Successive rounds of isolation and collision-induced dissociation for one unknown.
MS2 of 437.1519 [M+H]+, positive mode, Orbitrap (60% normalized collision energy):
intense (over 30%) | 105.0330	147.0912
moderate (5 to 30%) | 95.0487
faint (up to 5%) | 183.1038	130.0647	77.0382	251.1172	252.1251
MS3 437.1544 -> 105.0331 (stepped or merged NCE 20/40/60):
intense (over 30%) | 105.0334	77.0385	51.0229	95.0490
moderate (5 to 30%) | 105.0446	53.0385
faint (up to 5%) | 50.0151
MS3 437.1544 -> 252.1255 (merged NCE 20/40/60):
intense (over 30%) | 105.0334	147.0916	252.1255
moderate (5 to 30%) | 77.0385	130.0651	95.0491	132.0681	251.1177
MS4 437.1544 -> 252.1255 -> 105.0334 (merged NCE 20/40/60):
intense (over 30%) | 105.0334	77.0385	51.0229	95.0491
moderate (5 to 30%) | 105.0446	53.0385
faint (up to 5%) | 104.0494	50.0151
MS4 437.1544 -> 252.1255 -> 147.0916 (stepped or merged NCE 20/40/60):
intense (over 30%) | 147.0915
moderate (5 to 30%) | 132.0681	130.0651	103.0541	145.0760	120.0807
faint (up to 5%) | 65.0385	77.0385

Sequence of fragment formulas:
C24H25N2O4S+ -(C17H20N2O3S)-> C7H5O+
formula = C24H24N2O4S
smiles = c1cc(NS(=O)(=O)CCOc2ccccc2)cc2c1N(C(=O)c1ccccc1)CCC2
